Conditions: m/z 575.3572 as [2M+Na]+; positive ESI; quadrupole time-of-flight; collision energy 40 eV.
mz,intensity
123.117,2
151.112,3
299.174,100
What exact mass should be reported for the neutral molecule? 276.1838. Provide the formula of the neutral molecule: C16H24N2O2. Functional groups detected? amide. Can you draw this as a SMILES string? CC(C)=CC1C(C(=O)N(C)Cc2cc(C)on2)C1(C)C. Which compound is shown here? N,2,2-trimethyl-N-[(5-methyl-1,2-oxazol-3-yl)methyl]-3-(2-methylprop-1-en-1-yl)cyclopropane-1-carboxamide.
